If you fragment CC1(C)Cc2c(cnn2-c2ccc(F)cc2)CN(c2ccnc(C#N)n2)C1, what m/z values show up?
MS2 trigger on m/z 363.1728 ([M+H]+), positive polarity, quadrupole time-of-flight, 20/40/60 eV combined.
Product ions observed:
{"mzs": [363.1749, 189.0834, 162.0724, 174.0615, 148.0572, 175.0684, 172.0572, 147.0625], "intensities": [100, 22, 10, 7, 7, 5, 4, 4], "annotation": ["C20H20FN6+", "C11H10FN2+", "", "C10H7FN2+", "", "C10H8FN2+", "C11H7FN+", ""]}
